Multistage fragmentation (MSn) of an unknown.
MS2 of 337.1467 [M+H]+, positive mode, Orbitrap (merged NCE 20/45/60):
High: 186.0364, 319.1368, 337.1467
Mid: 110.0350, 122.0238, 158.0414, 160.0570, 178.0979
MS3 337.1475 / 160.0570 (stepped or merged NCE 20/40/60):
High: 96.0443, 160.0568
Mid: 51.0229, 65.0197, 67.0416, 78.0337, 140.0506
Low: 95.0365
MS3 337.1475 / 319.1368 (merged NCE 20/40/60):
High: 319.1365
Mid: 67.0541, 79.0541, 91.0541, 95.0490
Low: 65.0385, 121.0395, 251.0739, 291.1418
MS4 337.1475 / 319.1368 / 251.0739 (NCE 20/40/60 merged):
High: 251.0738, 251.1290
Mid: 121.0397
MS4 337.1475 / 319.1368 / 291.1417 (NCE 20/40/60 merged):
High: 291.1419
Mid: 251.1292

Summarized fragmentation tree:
C16H19F2N4O2+, minus C9H11N3O gives C7H8F2NO+
C16H19F2N4O2+, minus H2O gives C16H17F2N4O+, minus C5H8 gives C11H9F2N4O+
C16H19F2N4O2+, minus H2O gives C16H17F2N4O+, minus CO gives C15H17F2N4+
FORMULA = C16H18F2N4O2
SMILES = O=C(Nc1cc(C2CCCC2)[nH]n1)c1ccc(OCC(F)F)nc1
NAME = N-(5-cyclopentyl-1H-pyrazol-3-yl)-6-(2,2-difluoroethoxy)pyridine-3-carboxamide
